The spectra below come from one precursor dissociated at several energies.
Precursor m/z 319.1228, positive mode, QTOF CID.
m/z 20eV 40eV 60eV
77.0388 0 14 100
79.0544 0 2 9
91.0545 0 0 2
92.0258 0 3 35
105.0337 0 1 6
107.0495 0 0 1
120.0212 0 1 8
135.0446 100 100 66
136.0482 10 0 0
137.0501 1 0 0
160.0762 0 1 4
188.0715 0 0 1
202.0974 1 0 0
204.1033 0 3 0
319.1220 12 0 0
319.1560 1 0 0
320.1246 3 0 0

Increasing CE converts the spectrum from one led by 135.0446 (C8H7O2+) to one led by 77.0388 (C6H5+).
Selected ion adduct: [M+H]+. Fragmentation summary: 135.0446 C8H7O2+; 77.0388 C6H5+. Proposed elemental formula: C15H18N4O2S. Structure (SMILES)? COc1ccccc1C(=O)N1CCN(c2nc(C)ns2)CC1. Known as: 1-(2-methoxybenzoyl)-4-(3-methyl-1,2,4-thiadiazol-5-yl)piperazine.
